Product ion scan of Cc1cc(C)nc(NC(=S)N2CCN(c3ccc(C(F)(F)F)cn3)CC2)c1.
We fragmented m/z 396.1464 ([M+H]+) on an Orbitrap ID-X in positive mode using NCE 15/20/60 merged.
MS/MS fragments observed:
(79.054 3)
(106.065 7)
(124.076 19)
(140.053 3)
(165.048 100)
(189.064 6)
(232.106 9)
